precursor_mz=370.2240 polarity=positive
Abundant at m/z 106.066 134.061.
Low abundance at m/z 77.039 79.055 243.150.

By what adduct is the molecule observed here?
[M+H]+
Elemental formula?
C20H27N5O2
Fingerprint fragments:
77.039 = phenyl
Structural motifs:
amide; tertiary amine; benzene ring; pyrrolidine
Structural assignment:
CC(C)n1c(C2C(C3CC3)CCN2Cc2ccc(C(N)=O)cc2)n[nH]c1=O
Instrument:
Bruker timsTOF Pro 2
CE:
60 eV
Collision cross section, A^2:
191.2
